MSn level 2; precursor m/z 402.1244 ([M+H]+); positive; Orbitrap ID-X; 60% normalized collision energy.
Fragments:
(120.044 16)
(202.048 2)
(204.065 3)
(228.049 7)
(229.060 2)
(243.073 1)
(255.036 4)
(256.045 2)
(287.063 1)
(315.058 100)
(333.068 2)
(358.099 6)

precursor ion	C20H18F2N3O4+
fragments	358.099 C18H14F2N3O3+, 315.058 C16H9F2N2O3+, 228.049 C13H6F2N2+
formula	C20H17F2N3O4
rdbe	13
groups	ester; methoxy; aniline nitrogen; benzene ring; morpholine; pyrimidine; aryl fluoride
smiles	c1(F)cc(F)cc(-n2c(N3CCOCC3)nc3cc(C(=O)OC)ccc3c2=O)c1
name	METHYL 3-(3,5-DIFLUOROPHENYL)-2-(MORPHOLIN-4-YL)-4-OXO-3,4-DIHYDROQUINAZOLINE-7-CARBOXYLATE
